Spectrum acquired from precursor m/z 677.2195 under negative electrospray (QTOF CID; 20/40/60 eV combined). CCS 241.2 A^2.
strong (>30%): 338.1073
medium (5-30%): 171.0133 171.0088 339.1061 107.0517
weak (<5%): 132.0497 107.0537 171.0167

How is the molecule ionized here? [2M-H]-
Elemental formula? C16H21NO5S
SMILES: COc1ccccc1S(=O)(=O)N1C(C(=O)O)CC2CCCCC21
Compound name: (2S,3aS,7aS)-1-(2-methoxybenzenesulfonyl)-octahydro-1H-indole-2-carboxylic acid
